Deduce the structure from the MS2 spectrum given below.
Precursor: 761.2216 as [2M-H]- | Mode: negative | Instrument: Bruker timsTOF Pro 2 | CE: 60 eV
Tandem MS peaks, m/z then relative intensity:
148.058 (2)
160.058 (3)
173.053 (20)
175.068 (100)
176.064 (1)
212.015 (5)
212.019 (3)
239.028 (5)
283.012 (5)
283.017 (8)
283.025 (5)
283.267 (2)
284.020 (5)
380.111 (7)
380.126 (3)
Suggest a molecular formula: C17H20FN3O4S. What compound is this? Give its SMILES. O=C(O)C(Cc1c[nH]c2cc(F)ccc12)NS(=O)(=O)N1CC2CCC1C2.
